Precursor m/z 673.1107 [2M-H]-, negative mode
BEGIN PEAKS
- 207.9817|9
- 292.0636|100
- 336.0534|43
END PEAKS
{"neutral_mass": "337.0596", "formula": "C13H14F3NO4S", "rdbe": "6", "instrument": "Bruker timsTOF Pro 2", "collision_energy": "20/40/60 eV combined", "ccs": "231.2"}
